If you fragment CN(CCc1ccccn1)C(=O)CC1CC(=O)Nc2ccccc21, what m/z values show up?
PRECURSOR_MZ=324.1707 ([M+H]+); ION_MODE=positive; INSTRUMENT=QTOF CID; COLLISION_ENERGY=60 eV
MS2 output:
Peak	Mass	height	ion
1	128.050	100	C9H6N+
2	106.066	94	C7H8N+
3	146.061	43	C9H8NO+
4	94.066	26	C6H8N+
5	78.035	19	C5H4N+
6	101.039	5	C8H5+
7	77.039	3	C6H5+
8	118.066	3	C8H8N+
Collision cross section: 170.5
